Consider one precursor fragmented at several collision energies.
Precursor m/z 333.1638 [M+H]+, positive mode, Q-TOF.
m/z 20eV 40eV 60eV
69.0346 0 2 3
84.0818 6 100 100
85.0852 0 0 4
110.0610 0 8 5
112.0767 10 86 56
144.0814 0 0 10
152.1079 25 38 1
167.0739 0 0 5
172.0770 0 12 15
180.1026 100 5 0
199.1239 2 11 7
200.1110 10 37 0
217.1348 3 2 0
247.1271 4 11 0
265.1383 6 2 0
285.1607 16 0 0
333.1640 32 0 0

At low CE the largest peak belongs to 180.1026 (C10H14NO2+); by high CE, 84.0818 (C5H10N+) is largest.
{"formula": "C18H24N2O2S", "smiles": "CSCc1cccc(NC(=O)C2CCCN(C(=O)C3CC3)C2)c1"}
